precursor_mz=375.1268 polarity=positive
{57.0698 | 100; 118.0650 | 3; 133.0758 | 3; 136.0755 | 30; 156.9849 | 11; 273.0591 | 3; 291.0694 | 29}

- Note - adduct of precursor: [M+H]+
- Possible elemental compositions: C19H20FN2O3P (-0.1 ppm), C13H22N6O3S2 (+0.1 ppm), C20H20ClFN2O2 (-0.6 ppm), C15H17F3N4O4 (-1.8 ppm); 62 CHNOPSFCl formulas within 5 ppm
- Elemental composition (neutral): C20H20ClFN2O2
- What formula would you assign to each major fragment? 291.0694 C15H13ClFN2O+, 273.0591 C15H11ClFN2+, 156.9849 C7H3ClFO+, 118.0650 C8H8N+, 57.0698 C4H9+
- Annotation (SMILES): c12ccc(NC(=O)c3ccc(F)cc3Cl)cc1N(C(=O)C(C)(C)C)CC2
- Instrument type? Orbitrap ID-X
- CE: NCE 45%
